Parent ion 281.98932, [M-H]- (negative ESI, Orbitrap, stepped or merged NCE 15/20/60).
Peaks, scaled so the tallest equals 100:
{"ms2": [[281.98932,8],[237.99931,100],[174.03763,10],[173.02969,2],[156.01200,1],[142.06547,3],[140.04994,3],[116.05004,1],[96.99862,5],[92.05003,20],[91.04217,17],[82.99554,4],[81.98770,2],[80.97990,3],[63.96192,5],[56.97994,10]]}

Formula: C11H9NO4S2
Groups: carboxylic acid; aniline nitrogen; sulfonamide; benzene ring; thiophene
Smiles: N(c1ccccc1)S(=O)(=O)c1csc(C(=O)O)c1
